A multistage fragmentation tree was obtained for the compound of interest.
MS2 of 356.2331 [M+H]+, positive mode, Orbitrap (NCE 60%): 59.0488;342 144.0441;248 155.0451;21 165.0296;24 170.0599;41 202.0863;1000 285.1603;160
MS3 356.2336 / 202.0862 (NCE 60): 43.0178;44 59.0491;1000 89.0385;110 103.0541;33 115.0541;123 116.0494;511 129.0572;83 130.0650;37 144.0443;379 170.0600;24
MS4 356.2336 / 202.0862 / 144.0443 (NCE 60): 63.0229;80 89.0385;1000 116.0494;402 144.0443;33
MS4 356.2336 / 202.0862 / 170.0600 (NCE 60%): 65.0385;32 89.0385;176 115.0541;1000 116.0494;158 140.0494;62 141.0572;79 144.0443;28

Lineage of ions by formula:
C21H30N3O2+, minus C9H18N2 gives C12H12NO2+, minus C3H6O gives C9H6NO+
C21H30N3O2+, minus C9H18N2 gives C12H12NO2+, minus CH4O gives C11H8NO+
formula: C21H29N3O2
smiles: COCCn1cc(C(=O)N2CCCC2CN2CCCC2)c2ccccc21
